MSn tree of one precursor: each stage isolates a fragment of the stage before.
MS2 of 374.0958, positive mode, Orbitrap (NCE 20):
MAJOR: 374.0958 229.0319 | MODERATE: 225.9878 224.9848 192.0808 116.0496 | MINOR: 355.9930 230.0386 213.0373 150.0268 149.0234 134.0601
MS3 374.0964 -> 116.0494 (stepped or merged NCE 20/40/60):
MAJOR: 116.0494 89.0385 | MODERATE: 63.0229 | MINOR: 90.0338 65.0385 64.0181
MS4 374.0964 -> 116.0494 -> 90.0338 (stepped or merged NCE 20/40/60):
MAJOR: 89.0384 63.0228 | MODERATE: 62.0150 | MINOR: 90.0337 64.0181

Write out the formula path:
C21H16N3O2S+ -(C13H10N2O2S)-> C8H6N+ -(C2H2)-> C6H4N+
{"adduct": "[M+H]+", "formula": "C21H15N3O2S", "smiles": "N#Cc1ccccc1CN1N=C(c2ccccc2)c2ccccc2S1(=O)=O"}
